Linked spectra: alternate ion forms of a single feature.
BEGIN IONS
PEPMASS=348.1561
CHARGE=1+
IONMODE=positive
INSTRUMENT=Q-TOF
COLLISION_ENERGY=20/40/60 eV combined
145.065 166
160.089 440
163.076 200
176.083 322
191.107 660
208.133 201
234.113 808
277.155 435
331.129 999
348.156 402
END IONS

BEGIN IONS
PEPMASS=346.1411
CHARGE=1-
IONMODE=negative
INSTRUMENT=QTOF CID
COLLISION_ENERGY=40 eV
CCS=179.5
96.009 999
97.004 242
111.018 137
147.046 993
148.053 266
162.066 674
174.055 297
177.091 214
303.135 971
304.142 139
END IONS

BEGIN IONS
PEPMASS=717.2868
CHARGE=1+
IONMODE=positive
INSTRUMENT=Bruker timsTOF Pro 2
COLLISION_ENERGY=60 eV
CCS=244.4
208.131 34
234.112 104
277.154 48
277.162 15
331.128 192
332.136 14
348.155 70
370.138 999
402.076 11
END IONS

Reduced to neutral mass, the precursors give 347.1488 from 348.1561 as [M+H]+; 347.1484 from 346.1411 as [M-H]-; 347.1488 from 717.2868 as [2M+Na]+.
formula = C17H21N3O5
fragments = from the [2M+Na]+ precursor, 370.138 C17H21N3NaO5+, 277.154 C15H21N2O3+, 234.112 C13H16NO3+
smiles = C(=O)(CC1NC(=O)NC1=O)N1CCc2cc(OC)c(OC)cc2CC1
